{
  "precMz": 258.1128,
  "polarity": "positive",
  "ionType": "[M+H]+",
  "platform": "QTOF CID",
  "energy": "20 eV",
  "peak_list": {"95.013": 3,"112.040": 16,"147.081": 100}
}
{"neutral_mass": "257.1052", "candidate_formulas": "C15H15NO3 (+1.3 ppm), C12H16FNO4 (-3.2 ppm), C13H12FN5 (-8.4 ppm); 20 CHNOPSFCl formulas within 10 ppm", "formula": "C15H15NO3", "fragments": "147.081 C10H11O+, 112.040 C5H6NO2+", "smiles": "O=C(NC1CCCc2c(O)cccc21)c1ccoc1"}
